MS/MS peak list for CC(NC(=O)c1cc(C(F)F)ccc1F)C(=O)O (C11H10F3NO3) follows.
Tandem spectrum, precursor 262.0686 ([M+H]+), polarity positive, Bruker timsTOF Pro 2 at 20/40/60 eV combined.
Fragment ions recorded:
95.0296  6 "C6H4F+"
125.0203  9 "C7H3F2+"
145.0266  44 "C7H4F3+"
173.0216  100 "C8H4F3O+"
216.0638  18 "C10H9F3NO+"
CCS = 151.7
